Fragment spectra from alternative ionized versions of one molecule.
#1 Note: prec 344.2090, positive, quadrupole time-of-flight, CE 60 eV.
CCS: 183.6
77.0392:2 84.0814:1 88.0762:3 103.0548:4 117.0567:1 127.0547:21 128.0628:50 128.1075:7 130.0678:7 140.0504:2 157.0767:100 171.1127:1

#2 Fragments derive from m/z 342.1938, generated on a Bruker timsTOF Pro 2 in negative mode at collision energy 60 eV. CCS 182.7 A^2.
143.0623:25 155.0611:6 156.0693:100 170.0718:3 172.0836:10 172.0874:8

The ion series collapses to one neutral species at 343.2017 from 344.2090 as [M+H]+; 343.2011 from 342.1938 as [M-H]-.
{"formula": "C18H25N5O2", "fragments": "from the [M+H]+ precursor, 157.0767 C10H9N2+, 128.1075 C7H14NO+", "smiles": "CC(CNC(=O)NCc1ccc(-c2ccn[nH]2)cc1)N1CCOCC1"}
